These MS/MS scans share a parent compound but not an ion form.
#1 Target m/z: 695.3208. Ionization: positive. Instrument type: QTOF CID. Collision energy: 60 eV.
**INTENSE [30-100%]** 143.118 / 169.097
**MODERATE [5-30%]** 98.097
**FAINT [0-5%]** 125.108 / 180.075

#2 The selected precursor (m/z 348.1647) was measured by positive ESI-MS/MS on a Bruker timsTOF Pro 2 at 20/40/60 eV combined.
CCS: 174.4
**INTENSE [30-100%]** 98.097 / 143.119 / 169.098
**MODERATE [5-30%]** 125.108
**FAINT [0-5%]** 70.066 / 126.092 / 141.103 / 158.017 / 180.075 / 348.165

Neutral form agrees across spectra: 347.1568 from 695.3208 as [2M+H]+, 347.1574 from 348.1647 as [M+H]+.
So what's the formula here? C14H20F3N5O2
Assigned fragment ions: from the [2M+H]+ precursor, 169.097 C8H13N2O2+; 143.118 C7H15N2O+; 125.108 C7H13N2+; 98.097 C6H12N+
Report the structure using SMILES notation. CCN1CCCC(NC(=O)Nc2cnn(CC)c2C(F)(F)F)C1=O
